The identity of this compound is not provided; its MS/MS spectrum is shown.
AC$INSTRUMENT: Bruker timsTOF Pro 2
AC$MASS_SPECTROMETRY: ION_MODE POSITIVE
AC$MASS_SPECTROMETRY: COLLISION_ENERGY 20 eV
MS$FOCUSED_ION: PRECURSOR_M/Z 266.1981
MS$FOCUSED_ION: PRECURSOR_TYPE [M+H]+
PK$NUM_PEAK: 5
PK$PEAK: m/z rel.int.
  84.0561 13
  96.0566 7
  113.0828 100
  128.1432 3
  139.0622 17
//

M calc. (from [M+H]+): 266.1981 - 1.0073 = 265.1908 Da
Within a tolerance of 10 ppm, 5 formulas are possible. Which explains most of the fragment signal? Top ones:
C13H23N5O +2.1 ppm, 100%
C10H24FN5O2 -2.2 ppm, 19%
C11H28N3O2P -4.1 ppm, 91%
C12H28ClN3O -4.8 ppm, 14%
C12H27NO5 +7.2 ppm, 2%
The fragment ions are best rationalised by C13H23N5O (delta +2.1 ppm, RDBE 5).
Fragment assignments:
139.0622 C5H7N4O+, loss of C8H17N
128.1432 C8H18N+, loss of C5H6N4O
113.0828 C4H9N4+, loss of C9H15NO
96.0566 C4H6N3+, loss of C9H18N2O
84.0561 C3H6N3+, loss of C10H18N2O
Which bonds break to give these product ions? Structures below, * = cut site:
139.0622 *C(=O)NCc1ncnn1C
128.1432 *NC1CC(C)CC(C)C1
113.0828 *NCc1ncnn1C
96.0566 *Cc1ncnn1C
Taken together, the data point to CC1CC(C)CC(NC(=O)NCc2ncnn2C)C1 (C13H23N5O).
